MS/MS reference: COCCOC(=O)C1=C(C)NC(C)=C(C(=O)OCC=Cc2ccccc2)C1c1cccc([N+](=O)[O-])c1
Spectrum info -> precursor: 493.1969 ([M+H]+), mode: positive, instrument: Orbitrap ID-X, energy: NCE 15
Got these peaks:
| mz | RA | annotation |
| --- | --- | --- |
| 117.069 | 100 | C9H9+ |
| 375.119 | 8 | C18H19N2O7+ |
